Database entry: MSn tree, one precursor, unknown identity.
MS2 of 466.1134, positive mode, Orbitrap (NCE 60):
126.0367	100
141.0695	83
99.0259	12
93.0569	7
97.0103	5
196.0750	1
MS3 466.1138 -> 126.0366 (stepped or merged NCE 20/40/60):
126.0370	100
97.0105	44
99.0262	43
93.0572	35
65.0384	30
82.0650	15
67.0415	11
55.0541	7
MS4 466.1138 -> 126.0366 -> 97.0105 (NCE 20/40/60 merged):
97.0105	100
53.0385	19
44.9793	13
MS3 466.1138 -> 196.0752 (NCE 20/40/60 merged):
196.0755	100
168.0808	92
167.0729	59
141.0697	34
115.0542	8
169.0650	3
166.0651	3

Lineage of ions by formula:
C25H24NO4S2+ -(C19H16O4S)-> C6H8NS+ -(CH3N)-> C5H5S+
C25H24NO4S2+ -(C12H14O3S2)-> C13H10NO+
{"adduct": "[M+H]+", "formula": "C25H23NO4S2", "smiles": "COc1ccc(S(=O)(=O)C(CNC(=O)Cc2cccc3ccccc23)c2cccs2)cc1"}
